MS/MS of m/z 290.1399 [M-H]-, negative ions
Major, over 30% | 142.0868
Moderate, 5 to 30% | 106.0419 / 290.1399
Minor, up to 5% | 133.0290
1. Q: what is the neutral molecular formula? C16H21NO4
2. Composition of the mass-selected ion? C16H20NO4-
3. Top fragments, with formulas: 142.0868 C7H12NO2-, 106.0419 C7H6O-
4. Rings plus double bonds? 7
5. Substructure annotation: carboxylic acid, amide, methoxy, benzene ring, piperidine
6. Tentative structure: COc1ccccc1CC(=O)N1CCC(CC(=O)O)CC1
7. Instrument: Orbitrap ID-X
8. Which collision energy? NCE 20/30/60 merged
